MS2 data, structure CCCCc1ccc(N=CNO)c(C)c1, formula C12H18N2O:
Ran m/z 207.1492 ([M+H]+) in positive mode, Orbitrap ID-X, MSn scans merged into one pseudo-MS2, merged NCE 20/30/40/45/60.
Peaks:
mass/charge = 51.0229 77.0385 95.0491 103.0542 118.0651 120.0807 130.0651 131.0603 132.0682 147.0918 173.1203 174.1280 175.1232 189.1388 190.1467 207.1496
INTENSITY = 0.07 0.05 0.19 0.14 0.07 0.21 1.00 0.06 0.11 0.29 0.17 0.06 0.29 0.07 0.54 0.86
ann = - [C6H5+] - [C8H7+] [C8H8N+] [C8H10N+] [C9H8N+] [C8H7N2+] [C8H8N2+] [C9H11N2+] [C12H15N+] [C12H16N+] [C11H15N2+] [C12H17N2+] [C12H18N2+] [C12H19N2O+]
